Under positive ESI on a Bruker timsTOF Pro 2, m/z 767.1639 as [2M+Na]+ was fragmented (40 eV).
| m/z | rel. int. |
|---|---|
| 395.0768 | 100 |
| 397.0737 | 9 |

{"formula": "C15H15F3N4O2S"}
